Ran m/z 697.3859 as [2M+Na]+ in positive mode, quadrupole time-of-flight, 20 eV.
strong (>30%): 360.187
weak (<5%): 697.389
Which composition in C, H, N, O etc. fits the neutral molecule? C15H26F3N3O2
